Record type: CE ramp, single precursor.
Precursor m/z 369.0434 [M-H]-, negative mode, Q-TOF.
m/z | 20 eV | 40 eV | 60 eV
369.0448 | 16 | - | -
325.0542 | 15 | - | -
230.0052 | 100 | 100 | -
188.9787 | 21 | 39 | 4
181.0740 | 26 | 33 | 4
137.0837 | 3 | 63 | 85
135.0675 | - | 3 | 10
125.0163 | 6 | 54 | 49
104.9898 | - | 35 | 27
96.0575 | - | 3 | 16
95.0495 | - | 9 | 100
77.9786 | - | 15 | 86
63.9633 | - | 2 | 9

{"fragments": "325.0542 C13H14ClN4O2S-, 230.0052 C9H9ClNO2S-, 188.9787 C7H6ClO2S-, 181.0740 C7H9N4O2-, 137.0837 C6H9N4-, 135.0675 C6H7N4-, 125.0163 C7H6Cl-, 96.0575 C4H6N3-", "formula": "C14H15ClN4O4S", "smiles": "Cc1nnc2n1CC(C(=O)O)N(S(=O)(=O)Cc1ccc(Cl)cc1)C2"}
